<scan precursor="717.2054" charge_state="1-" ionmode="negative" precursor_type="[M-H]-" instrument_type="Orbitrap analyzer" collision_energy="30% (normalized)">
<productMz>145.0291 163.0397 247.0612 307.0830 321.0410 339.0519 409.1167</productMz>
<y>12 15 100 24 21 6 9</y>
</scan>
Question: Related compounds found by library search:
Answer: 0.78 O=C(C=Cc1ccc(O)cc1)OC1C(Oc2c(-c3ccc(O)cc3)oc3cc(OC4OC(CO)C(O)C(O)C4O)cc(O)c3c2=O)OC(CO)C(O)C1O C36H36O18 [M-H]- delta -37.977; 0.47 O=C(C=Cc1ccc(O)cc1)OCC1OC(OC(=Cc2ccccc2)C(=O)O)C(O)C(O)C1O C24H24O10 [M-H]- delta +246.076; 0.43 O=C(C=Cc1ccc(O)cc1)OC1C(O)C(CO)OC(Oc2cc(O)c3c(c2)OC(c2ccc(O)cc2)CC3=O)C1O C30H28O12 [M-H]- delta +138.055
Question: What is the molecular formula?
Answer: C34H38O17
Question: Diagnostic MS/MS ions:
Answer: 163.0397 = coumarate
Question: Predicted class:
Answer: Organic oxygen compounds > Organooxygen compounds
Question: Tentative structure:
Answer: COc1cc(-c2c(C)cc(OC3OC(CO)C(O)C(O)C3O)cc2OC2OC(CO)C(O)C(O)C2OC(=O)C=Cc2ccc(O)cc2)oc(=O)c1
Question: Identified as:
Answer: Aloenin B
Question: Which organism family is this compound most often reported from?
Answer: Asphodelaceae
